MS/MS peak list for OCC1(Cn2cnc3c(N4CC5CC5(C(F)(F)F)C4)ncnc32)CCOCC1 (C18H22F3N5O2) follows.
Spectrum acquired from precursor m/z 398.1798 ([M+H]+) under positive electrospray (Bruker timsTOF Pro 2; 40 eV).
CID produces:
398.181	95	C18H23F3N5O2+
380.168	3	C18H21F3N5O+
270.097	100	C11H11F3N5+
250.090	7	C11H10F2N5+
230.084	7	C11H9FN5+
129.092	9	C7H13O2+
111.081	3	C7H11O+
81.070	5	C6H9+
CCS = 193.1
